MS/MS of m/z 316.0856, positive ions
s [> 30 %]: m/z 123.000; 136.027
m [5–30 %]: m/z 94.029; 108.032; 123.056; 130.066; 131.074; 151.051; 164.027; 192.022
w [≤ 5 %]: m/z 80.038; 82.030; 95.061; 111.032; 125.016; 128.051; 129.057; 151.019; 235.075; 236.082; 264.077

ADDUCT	[M+H]+
FORMULA	C16H14ClN3O2
SMILES	COc1ccncc1NC(=O)c1c(Cl)c2ccccc2n1C
NAME	3-chloro-N-(4-methoxypyridin-3-yl)-1-methyl-1H-indole-2-carboxamide
INSTRUMENT	Bruker timsTOF Pro 2
COLLISION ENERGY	60 eV
CCS	172.4
